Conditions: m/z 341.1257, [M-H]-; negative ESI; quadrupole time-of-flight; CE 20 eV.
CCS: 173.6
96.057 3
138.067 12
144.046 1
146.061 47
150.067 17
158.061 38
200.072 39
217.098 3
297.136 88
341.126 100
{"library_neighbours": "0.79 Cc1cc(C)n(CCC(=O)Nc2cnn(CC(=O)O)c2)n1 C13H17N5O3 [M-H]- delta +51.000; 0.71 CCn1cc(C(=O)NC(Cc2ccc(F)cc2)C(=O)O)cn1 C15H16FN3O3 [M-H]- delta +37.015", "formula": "C17H18N4O4", "fragments": "297.136 C16H17N4O2-; 200.072 C12H10NO2-; 146.061 C9H8NO-", "neutral_losses": "CO2 (carbon dioxide) to 297.136", "smiles": "O=C(O)Cn1ccc(NC(=O)CCC2Cc3ccccc3NC2=O)n1"}
